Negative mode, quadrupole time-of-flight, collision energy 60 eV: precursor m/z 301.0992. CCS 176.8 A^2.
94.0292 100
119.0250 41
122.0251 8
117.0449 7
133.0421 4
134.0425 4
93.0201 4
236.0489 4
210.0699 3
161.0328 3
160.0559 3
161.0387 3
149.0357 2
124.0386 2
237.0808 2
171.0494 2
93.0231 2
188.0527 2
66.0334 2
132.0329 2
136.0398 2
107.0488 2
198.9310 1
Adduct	[M-H]-
Formula	C16H15FN2O3
Fragments	134.0425 C8H5FN-; 122.0251 C6H4NO2-; 119.0250 C6H3N2O-; 117.0449 C7H5N2-; 94.0292 C5H4NO-; 93.0201 C5H3NO-
Smiles	O=C(c1ncccc1O)N1CC(O)CC1c1ccc(F)cc1
